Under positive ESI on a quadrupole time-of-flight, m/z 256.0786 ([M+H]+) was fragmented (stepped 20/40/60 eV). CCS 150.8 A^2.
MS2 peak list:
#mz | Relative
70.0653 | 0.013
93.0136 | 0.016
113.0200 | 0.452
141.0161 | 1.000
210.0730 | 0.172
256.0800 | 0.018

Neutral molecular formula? C12H11F2NO3. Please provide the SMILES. O=C(O)C1CCCN1C(=O)c1ccc(F)c(F)c1.
